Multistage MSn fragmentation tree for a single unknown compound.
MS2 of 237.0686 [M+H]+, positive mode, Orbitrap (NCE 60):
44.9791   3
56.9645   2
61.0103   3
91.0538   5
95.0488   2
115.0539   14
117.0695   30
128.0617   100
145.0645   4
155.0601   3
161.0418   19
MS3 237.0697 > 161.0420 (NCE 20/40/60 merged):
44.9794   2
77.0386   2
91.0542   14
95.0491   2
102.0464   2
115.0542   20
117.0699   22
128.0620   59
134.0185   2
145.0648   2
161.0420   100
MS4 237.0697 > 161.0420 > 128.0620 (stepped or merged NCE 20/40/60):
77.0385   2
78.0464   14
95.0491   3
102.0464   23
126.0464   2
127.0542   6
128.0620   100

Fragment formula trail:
C11H13N2O2S+ -(CH4N2O2)-> C10H9S+ -(HS)-> C10H8+
State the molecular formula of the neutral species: C11H12N2O2S. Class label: Organoheterocyclic compounds > Benzothiophenes > 1-benzothiophenes. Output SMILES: CC(c1cc2ccccc2s1)N(O)C(N)=O. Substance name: Zileuton.
